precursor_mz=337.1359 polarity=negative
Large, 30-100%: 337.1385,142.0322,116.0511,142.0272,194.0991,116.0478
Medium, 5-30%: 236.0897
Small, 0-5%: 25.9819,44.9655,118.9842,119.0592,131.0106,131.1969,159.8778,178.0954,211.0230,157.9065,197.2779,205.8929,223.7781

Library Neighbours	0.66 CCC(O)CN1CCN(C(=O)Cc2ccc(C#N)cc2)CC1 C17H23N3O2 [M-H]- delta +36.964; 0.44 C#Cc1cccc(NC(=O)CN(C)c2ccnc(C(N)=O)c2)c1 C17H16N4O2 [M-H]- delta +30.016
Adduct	[M-H]-
Formula	C20H19FN2O2
Fragments	236.0897 C16H11FN-; 194.0991 C11H13FNO-
Rdbe	12
Smiles	CC1CN(C(=O)Cc2ccc(C#N)cc2)CC(c2ccc(F)cc2)O1
Instrument	Bruker timsTOF Pro 2
Collision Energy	20 eV
Ccs	206.0
